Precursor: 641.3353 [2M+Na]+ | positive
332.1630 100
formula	C20H23NO2
fragments	332.1630 C20H23NNaO2+
instrument	Bruker timsTOF Pro 2
collision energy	20 eV
ccs	243.6
